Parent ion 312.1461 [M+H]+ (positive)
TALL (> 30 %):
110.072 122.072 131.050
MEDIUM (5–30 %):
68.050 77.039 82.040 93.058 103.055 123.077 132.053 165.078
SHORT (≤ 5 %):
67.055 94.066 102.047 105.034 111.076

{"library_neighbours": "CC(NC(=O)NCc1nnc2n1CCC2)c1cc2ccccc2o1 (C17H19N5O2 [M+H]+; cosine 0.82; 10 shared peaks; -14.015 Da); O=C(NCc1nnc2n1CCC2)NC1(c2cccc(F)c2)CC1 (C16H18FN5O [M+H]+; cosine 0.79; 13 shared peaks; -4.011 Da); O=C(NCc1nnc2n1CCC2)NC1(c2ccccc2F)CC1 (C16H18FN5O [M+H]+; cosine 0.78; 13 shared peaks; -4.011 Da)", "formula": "C16H17N5O2", "fragments": "165.078 C7H9N4O+; 131.050 C9H7O+; 122.072 C6H8N3+; 110.072 C5H8N3+; 103.055 C8H7+; 102.047 C8H6+; 82.040 C3H4N3+; 77.039 C6H5+", "diagnostic_ions": "77.039 = phenyl", "rdbe": "11", "smiles": "O=C(NCc1cc2ccccc2o1)NCc1nnc2n1CCC2", "instrument": "Bruker timsTOF Pro 2", "collision_energy": "60 eV", "ccs": "172.0"}
